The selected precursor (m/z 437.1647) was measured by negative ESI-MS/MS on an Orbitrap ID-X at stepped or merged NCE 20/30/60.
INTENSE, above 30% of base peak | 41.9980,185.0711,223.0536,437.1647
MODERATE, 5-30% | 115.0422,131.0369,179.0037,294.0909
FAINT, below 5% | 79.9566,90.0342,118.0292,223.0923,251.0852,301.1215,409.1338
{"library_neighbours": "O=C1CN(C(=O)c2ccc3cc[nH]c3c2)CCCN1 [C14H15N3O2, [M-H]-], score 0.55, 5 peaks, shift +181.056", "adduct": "[M-H]-", "neutral_mass": "438.1726", "formula": "C23H26N4O3S", "fragments": "223.0536 C10H11N2O2S-, 115.0422 C8H5N-, 41.9980 CNO-", "name": "5-(DIMETHYLSULFAMOYL)-1-ETHYL-N-[2-(1H-INDOL-3-YL)ETHYL]-1H-INDOLE-2-CARBOXAMIDE", "smiles": "CCn1c(C(=O)NCCc2c[nH]c3ccccc23)cc2cc(S(=O)(=O)N(C)C)ccc21"}
